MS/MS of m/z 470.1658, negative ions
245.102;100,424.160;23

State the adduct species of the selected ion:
[M+HCOO]-
Deduce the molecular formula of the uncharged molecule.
C19H22F3N5O3
Neutral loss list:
CH2O2 (formic acid from the adduct) to 424.160
Annotated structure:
COc1ccc(NC(=O)N2CCC(Nc3cc(C(F)(F)F)ncn3)CC2)cc1OC
Which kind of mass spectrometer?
Orbitrap ID-X
Collision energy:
NCE 15
